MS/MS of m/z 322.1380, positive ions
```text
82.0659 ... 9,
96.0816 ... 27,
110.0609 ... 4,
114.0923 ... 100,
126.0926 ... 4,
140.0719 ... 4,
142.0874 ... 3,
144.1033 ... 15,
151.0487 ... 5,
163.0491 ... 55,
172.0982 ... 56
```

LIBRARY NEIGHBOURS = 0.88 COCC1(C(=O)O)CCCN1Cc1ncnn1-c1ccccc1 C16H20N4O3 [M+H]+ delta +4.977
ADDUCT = [M+H]+
CANDIDATE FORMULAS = C13H18F3N3O3 (+2.2 ppm), C16H17F2N3O2 (+5.7 ppm), C16H23N3S2 (-8.1 ppm); 42 CHNOPSFCl formulas within 10 ppm
FORMULA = C13H18F3N3O3
SMILES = N1(Cc2nccn2CC(F)(F)F)CCCC1(COC)C(=O)O
INSTRUMENT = Bruker timsTOF Pro 2
COLLISION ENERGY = 40 eV
CCS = 163.1
